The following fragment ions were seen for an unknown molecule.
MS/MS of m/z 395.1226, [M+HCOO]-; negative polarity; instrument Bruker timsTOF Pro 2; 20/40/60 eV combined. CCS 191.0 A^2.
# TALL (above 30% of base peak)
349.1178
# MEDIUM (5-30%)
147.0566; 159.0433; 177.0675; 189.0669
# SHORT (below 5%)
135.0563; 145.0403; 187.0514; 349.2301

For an [M+HCOO]- ion, the uncharged species has mass 395.1226 - 44.9982 = 350.1244 Da.
Of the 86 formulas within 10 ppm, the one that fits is C18H17F3N2O2 (+0.5 ppm, RDBE 10).
So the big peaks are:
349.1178 C18H16F3N2O2-, loss of formic acid from the adduct (CH2O2)
189.0669 C10H9N2O2-, loss of C9H9F3O2
177.0675 C9H9N2O2-, loss of C10H9F3O2
159.0433 C8H6F3-, loss of C11H12N2O4
147.0566 C8H7N2O-, loss of C11H11F3O3
It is 3-acetamido-N-{2-[4-(trifluoromethyl)phenyl]ethyl}benzamide, C18H17F3N2O2; SMILES string CC(=O)Nc1cccc(C(=O)NCCc2ccc(C(F)(F)F)cc2)c1.
